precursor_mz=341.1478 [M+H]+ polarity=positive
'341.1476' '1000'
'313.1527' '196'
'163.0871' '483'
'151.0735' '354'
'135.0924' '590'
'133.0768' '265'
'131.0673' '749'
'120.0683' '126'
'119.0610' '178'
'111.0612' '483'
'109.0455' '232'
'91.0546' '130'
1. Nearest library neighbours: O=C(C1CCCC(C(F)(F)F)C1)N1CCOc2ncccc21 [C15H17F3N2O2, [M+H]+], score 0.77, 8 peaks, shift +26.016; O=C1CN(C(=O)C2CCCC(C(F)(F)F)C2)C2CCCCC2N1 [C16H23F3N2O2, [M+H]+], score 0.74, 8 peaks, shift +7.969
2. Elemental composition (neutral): C17H19F3N2O2
3. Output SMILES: CN1C(=O)CN(C(=O)C2CCCC(C(F)(F)F)C2)c2ccccc21
4. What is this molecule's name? 1-methyl-4-[3-(trifluoromethyl)cyclohexanecarbonyl]-1,2,3,4-tetrahydroquinoxalin-2-one
5. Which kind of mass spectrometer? Bruker timsTOF Pro 2
6. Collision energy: stepped 20/40/60 eV
7. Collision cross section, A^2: 174.2
